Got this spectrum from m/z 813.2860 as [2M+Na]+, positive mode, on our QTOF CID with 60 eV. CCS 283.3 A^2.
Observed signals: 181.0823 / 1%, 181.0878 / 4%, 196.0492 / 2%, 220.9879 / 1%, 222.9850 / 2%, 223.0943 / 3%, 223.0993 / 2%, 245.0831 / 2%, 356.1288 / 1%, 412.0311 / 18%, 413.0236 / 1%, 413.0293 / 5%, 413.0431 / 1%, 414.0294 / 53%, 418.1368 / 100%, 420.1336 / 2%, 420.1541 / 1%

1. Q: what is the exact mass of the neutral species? 395.1481
2. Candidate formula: C21H21N3O5
3. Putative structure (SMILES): COC(=O)CC(NC(=O)c1cnc2ccccc2n1)c1ccc(OC)c(OC)c1
